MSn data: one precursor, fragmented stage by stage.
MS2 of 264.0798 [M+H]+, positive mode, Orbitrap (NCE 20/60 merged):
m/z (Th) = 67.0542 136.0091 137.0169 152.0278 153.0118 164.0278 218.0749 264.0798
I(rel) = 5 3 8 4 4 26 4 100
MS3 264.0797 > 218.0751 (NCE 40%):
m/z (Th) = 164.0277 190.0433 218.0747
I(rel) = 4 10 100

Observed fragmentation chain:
C12H14N3O2S+ -(CH2O2)-> C11H12N3S+
{"formula": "C12H13N3O2S", "smiles": "O=C(O)C1CCCN(c2ncnc3sccc23)C1"}
